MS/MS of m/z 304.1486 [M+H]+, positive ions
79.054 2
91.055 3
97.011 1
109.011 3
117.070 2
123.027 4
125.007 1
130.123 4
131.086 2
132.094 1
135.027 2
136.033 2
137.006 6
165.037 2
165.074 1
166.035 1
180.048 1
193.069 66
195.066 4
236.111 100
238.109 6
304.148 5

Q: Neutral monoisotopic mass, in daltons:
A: 303.1405
Q: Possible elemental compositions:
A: C12H24ClF2NO3 (+0.2 ppm), C11H24F2NO4P (+0.7 ppm), C16H21N3OS (+2.6 ppm); 29 CHNOPSFCl formulas within 10 ppm
Q: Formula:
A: C16H21N3OS
Q: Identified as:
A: 5-ethyl-N-[2-(1H-imidazol-1-yl)ethyl]-4,5,6,7-tetrahydro-1-benzothiophene-2-carboxamide
Q: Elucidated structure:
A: CCC1CCc2sc(C(=O)NCCn3ccnc3)cc2C1
Q: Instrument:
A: Bruker timsTOF Pro 2
Q: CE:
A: stepped 20/40/60 eV
Q: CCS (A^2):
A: 180.2
